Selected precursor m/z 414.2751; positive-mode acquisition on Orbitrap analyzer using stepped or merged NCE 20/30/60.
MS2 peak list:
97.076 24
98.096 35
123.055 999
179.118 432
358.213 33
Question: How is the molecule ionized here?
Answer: [M+H]+
Question: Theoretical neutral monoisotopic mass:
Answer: 413.2678
Question: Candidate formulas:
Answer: C24H35N3O3 (0.0 ppm), C22H37F2N3S (+0.5 ppm), C17H41ClN5O2P (-2.0 ppm), C18H36N7O2P (+2.5 ppm), C14H36FN9O2S (-4.5 ppm); 23 CHNOPSFCl formulas within 5 ppm
Question: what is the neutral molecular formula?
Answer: C24H35N3O3
Question: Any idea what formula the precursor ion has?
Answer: C24H36N3O3+
Question: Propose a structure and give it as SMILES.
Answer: CCOc1ccc(C2(CNC(=O)c3c(C)nn(C(C)(C)C)c3C)CCOCC2)cc1
